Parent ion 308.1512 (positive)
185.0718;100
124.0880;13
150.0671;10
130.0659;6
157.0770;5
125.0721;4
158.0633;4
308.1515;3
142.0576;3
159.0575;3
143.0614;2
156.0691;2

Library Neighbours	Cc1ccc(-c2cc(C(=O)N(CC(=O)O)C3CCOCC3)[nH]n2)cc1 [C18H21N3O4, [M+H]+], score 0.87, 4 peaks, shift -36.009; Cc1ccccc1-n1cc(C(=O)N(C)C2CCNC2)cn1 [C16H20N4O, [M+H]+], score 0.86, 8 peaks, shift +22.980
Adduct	[M+H]+
Neutral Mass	307.1433
Formula	C17H17N5O
Fragments	185.0718 C11H9N2O+; 150.0671 C7H8N3O+; 124.0880 C6H10N3+
Groups	amide; benzene ring; pyrazole; pyrimidine
Smiles	c1ccc(C)c(-n2cc(C(=O)Nc3cnc(CC)nc3)cn2)c1
Name	N-(2-ethylpyrimidin-5-yl)-1-(2-methylphenyl)-1H-pyrazole-4-carboxamide
Instrument	Bruker timsTOF Pro 2
Collision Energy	40 eV
Ccs	184.3
